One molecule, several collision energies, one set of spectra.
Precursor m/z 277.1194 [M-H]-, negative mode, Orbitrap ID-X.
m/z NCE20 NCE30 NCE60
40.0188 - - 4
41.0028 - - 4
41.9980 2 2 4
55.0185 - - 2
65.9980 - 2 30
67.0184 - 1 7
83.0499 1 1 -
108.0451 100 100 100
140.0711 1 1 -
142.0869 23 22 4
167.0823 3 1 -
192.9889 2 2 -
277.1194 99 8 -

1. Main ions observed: 142.0869 C7H12NO2-, 108.0451 C6H6NO-, 65.9980 C3NO-
2. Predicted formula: C14H18N2O4
3. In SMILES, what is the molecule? O=C(O)CC1CCN(C(=O)c2cc(C3CC3)on2)CC1
